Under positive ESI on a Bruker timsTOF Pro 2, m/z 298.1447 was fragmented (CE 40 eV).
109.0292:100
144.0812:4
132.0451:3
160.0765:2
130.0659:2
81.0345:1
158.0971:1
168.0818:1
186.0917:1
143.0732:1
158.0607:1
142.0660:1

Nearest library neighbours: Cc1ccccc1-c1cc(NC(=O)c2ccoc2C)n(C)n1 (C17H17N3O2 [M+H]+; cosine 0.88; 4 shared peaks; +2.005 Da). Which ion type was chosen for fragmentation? [M+H]+. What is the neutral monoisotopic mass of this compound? 297.1365. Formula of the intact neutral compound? C18H19NO3. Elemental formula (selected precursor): C18H20NO3+. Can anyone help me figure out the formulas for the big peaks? 144.0812 C10H10N+; 132.0451 C8H6NO+; 109.0292 C6H5O2+. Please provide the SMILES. Cc1ccoc1C(=O)N1CC2(CCOCC2)c2ccccc21. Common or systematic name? 1-(3-methylfuran-2-carbonyl)-1,2-dihydrospiro[indole-3,4'-oxane].
